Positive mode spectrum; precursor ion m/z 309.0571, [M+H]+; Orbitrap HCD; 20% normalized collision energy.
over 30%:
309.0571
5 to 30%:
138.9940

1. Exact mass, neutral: 308.0499
2. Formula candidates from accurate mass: C13H13ClN4OS (-0.1 ppm), C9H12N2O10 (+2.0 ppm), C16H6F2N4O (-3.7 ppm), C18H9FO4 (+4.3 ppm), C7H17FN2O6S2 (-4.5 ppm); 42 CHNOPSFCl formulas within 5 ppm
3. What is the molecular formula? C13H13ClN4OS
4. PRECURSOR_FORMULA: C13H14ClN4OS+
5. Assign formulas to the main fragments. 138.9940 C7H4ClO+
6. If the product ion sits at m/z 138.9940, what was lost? C6H10N4S
7. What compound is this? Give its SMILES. CSc1nnc2n1CCCN2C(=O)c1ccc(Cl)cc1
